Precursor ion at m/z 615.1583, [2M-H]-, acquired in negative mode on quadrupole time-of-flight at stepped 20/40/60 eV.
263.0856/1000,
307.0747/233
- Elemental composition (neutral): C14H16N2O4S
